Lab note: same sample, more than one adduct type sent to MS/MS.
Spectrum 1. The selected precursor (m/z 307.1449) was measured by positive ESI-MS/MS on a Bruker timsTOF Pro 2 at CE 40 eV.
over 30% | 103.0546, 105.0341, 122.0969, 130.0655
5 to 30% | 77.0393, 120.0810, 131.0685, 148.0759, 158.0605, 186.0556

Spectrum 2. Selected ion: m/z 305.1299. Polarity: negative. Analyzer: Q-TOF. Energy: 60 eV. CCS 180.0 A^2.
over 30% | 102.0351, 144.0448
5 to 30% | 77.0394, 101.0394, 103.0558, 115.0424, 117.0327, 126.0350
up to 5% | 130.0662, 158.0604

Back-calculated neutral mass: 306.1376 from 307.1449 as [M+H]+, 306.1372 from 305.1299 as [M-H]-.
{"formula": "C19H18N2O2", "fragments": "from the [M+H]+ precursor, 130.0655 C9H8N+, 122.0969 C8H12N+, 105.0341 C7H5O+, 103.0546 C8H7+, 77.0393 C6H5+", "smiles": "c1cccc(NC(=O)Cc2cc(-c3ccccc3)on2)c1CC"}
